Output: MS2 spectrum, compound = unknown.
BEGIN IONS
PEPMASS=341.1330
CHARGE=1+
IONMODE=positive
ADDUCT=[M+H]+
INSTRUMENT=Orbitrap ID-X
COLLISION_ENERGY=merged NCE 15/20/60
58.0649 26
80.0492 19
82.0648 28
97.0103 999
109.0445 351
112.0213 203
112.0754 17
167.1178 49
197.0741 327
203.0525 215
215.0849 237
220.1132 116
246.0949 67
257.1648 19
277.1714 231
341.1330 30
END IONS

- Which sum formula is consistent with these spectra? C16H21FN2O3S
- Suggested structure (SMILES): O=C(NC1CC1)C1CCN(S(=O)(=O)Cc2ccc(F)cc2)CC1
